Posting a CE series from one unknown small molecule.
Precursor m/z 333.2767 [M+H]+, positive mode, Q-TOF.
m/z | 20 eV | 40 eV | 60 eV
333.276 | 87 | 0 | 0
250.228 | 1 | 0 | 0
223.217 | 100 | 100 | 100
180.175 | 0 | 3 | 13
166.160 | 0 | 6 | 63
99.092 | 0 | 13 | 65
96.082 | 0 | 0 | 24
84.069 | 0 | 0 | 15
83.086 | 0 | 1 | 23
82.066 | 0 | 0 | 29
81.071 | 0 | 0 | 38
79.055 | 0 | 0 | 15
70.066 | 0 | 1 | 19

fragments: 223.217 C14H27N2+, 180.175 C12H22N+, 166.160 C11H20N+, 99.092 C5H11N2+, 96.082 C6H10N+, 84.069 C4H8N2+, 83.086 C6H11+, 82.066 C5H8N+
formula: C18H32N6
smiles: CC(C)C1CCC(N2CCN(Cc3nnnn3C3CC3)CC2)CC1
